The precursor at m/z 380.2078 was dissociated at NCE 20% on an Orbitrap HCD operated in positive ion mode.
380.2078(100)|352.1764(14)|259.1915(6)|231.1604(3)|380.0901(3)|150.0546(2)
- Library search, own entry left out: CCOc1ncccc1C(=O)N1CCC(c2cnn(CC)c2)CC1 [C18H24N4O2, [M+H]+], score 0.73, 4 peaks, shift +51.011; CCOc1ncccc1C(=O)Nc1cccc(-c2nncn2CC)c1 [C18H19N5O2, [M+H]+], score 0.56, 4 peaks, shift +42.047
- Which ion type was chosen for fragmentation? [M+H]+
- Best-fit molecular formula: C21H25N5O2
- What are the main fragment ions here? 352.1764 C19H22N5O2+
- Observed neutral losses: C2H4 (ethylene) to 352.1764
- Structural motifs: amide; pyridine; pyrrolidine
- Can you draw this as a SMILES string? c1ccnc(OCC)c1C(=O)N1CC2CN(c3ccc(C4CC4)nn3)CC2C1
